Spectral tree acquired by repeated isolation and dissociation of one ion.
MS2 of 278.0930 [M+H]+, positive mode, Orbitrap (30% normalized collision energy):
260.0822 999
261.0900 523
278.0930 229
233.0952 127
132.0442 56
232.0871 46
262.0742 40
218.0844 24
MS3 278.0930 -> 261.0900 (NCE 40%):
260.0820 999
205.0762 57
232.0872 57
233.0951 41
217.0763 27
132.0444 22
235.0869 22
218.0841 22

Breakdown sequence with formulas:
C16H12N3O2+ -(HO)-> C16H11N3O+
1. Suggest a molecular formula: C16H11N3O2
2. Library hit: INDIRUBIN-3'-MONOXIME
3. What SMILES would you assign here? O=Nc1c(-c2c(O)[nH]c3ccccc23)[nH]c2ccccc12
